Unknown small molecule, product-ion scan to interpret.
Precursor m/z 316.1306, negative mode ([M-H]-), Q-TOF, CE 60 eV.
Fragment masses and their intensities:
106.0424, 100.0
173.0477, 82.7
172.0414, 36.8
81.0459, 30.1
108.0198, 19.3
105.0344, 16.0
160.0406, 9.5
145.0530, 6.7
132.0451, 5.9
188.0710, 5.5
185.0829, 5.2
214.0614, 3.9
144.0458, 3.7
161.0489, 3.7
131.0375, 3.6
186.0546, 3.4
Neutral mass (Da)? 317.1376. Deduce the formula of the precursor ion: C16H18N3O4-. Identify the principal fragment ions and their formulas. 108.0198 C4H2N3O-, 106.0424 C5H4N3-, 105.0344 C7H5O-. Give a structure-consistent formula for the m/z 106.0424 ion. C5H4N3-. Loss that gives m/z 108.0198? C12H16O3. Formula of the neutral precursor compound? C16H19N3O4. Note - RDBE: 9. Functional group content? carboxylic acid; amide; methoxy; benzene ring; pyrazole. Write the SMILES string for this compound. COc1cc(C(=O)Nc2cnn(C(C)(C)C(=O)O)c2)ccc1C.
